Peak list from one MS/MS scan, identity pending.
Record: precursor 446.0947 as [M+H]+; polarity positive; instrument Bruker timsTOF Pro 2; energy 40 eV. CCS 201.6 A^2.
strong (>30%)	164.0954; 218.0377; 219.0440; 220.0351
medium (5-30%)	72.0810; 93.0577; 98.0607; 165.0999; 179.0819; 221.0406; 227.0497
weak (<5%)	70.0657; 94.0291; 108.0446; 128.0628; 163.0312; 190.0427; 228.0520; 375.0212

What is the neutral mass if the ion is [M+H]+? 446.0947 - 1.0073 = 445.0874 Da.
Elemental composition C21H20ClN3O4S (+2.5 ppm, RDBE 13), picked from 313 formulas within 10 ppm.
Product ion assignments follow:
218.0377 C10H8N3OS+, loss of C11H13ClO3
98.0607 C5H8NO+, loss of C16H13ClN2O3S
93.0577 C6H7N+, loss of C15H14ClN2O4S
72.0810 C4H10N+, loss of C17H11ClN2O4S
Fragment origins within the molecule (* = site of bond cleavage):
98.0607 *C(=O)N1CCCC1
93.0577 *Nc1ccc(*)cc1
72.0810 *N1CCCC1
The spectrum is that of N-[4-(2-chlorophenoxy)phenyl]-5-(pyrrolidine-1-carbonyl)-1H-pyrrole-3-sulfonamide, C21H20ClN3O4S, SMILES c1c(S(=O)(=O)Nc2ccc(Oc3ccccc3Cl)cc2)c[nH]c1C(=O)N1CCCC1.
